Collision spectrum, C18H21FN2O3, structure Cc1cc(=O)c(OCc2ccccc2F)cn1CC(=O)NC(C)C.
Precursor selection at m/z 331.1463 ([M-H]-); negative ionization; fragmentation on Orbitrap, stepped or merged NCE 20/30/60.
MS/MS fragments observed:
# abundant, 30-100%
122.0241 [C6H4NO2-] 137.0475 [C7H7NO2-] 246.0926 331.1455 [C18H20FN2O3-]
# less abundant, 5-30%
108.0448 [C6H6NO-] 123.0319 [C6H5NO2-] 136.0396 [C7H6NO2-] 143.0495 210.0551 [C13H8NO2-] 220.0844 [C11H12N2O3-] 222.1001 [C11H14N2O3-] 226.0864 [C14H12NO2-] 231.0691
# low abundance, 0-5%
94.0292 [C5H4NO-] 139.0266 211.0631 [C13H9NO2-] 221.0923 [C11H13N2O3-] 232.0769
